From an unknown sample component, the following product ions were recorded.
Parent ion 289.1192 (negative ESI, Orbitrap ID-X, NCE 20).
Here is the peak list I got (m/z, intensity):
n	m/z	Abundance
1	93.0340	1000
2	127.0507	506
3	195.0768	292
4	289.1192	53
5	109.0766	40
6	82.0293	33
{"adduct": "[M-H]-", "formula": "C15H18N2O4", "rdbe": "8", "smiles": "O=C1CCC(NC(=O)CCCOc2ccccc2)C(=O)N1"}
